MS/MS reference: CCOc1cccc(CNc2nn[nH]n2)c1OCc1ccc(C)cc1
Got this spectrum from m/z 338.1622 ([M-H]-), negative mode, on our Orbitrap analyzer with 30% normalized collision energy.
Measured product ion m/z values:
41.0145[3]|42.0097[18]|83.0239[8] = CHN5-|84.0317[100] = CH2N5-|96.0318[6] = C2H2N5-|121.0298[55]|145.0774[4]|150.0689[31] = C9H10O2-|161.0358[2]|164.0720[11] = C9H10NO2-|182.0586[4]|191.0829[18]|234.1000[14] = C10H12N5O2-|295.1455[2]|338.1626[12] = C18H20N5O2-
